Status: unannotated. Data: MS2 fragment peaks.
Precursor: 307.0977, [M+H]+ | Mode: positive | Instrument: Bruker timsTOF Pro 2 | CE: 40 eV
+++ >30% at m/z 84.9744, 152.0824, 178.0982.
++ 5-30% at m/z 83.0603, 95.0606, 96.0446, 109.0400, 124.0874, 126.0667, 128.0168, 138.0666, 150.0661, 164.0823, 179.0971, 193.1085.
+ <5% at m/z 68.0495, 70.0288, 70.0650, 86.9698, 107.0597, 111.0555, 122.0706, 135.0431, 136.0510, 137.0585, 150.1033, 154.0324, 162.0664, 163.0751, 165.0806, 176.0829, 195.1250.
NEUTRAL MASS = 306.0899
PRECURSOR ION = C12H15N6O2S+
FRAGMENTS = 178.0982 C9H12N3O+; 152.0824 C7H10N3O+; 109.0400 C5H5N2O+
FORMULA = C12H14N6O2S
RDBE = 9
GROUPS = amide, methoxy, aniline nitrogen, piperazine, pyrimidine
SMILES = COc1ccnc(N2CCN(C(=O)c3csnn3)CC2)n1
